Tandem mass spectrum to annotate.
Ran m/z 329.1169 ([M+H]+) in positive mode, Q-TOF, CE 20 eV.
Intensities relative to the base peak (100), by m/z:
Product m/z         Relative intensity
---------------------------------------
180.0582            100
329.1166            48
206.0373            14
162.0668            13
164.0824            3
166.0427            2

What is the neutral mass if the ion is [M+H]+? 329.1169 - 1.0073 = 328.1096 Da.
Of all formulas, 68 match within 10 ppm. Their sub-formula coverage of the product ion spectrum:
C22H16O3 -1.0 ppm, 100%
C17H17ClN4O +1.6 ppm, 100%
C19H17FO4 -4.5 ppm, 100%
Tied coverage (C17H17ClN4O / C22H16O3). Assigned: C17H17ClN4O | +1.6 ppm | RDBE 11
Identify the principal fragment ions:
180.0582 C10H11ClN+, loss of C7H7N3O
162.0668 C8H8N3O+, loss of C9H10ClN
Matched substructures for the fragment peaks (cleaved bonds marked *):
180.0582 *CN1CCc2c(Cl)cccc2C1
162.0668 *Cc1cc(-c2cnn(C)c2)no1
The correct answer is 5-chloro-2-{[3-(1-methyl-1H-pyrazol-4-yl)-1,2-oxazol-5-yl]methyl}-1,2,3,4-tetrahydroisoquinoline, C17H17ClN4O, SMILES Cn1cc(-c2cc(CN3CCc4c(Cl)cccc4C3)on2)cn1.
